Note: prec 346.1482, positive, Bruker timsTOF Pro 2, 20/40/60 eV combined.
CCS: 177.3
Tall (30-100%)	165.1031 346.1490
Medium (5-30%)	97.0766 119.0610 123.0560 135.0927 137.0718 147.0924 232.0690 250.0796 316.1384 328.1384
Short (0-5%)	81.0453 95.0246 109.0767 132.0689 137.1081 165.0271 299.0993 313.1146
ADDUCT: [M+H]+
FORMULA: C17H17F2N5O
PRECURSOR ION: C17H18F2N5O+
FRAGMENTS: 328.1384 C17H16F2N5+, 165.1031 C9H13N2O+, 123.0560 C6H7N2O+
SMILES: CCn1ccnc1C1OCCC1Nc1ncnc2cc(F)c(F)cc12
